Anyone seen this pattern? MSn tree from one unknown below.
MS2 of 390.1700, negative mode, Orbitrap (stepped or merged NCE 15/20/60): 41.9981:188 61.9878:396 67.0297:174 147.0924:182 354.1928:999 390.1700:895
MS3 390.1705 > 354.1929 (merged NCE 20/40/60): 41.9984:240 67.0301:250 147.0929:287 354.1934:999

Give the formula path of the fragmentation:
C19H25ClN5O2- -(ClH)-> C19H24N5O2-
Give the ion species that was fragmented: [M+Cl]-
Molecular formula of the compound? C19H25N5O2
Structure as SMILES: c1ccnn1CC1CC(O)C(NC(=O)c2c(C)nc(C3CC3)nc2C)C1
